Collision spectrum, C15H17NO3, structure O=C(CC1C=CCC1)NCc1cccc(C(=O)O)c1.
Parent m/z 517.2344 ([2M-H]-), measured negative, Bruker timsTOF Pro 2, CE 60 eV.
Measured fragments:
148.0765:100[C9H10NO-] 214.1243:58[C14H16NO-] 124.0763:54[C7H10NO-] 258.1149:20[C15H16NO3-] 104.0505:12[C7H6N-] 132.0443:7[C8H6NO-] 105.0718:2
Collision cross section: 226.4
